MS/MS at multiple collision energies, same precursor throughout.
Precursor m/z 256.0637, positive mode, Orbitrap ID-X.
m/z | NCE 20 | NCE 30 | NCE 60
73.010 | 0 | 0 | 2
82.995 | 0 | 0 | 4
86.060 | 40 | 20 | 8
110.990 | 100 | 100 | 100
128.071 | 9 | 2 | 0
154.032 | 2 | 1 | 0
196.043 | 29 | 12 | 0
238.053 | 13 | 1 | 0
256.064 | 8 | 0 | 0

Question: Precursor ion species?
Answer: [M+H]+
Question: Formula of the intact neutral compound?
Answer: C11H13NO4S
Question: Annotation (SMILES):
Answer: O=C(O)CC1COCCN1C(=O)c1ccsc1
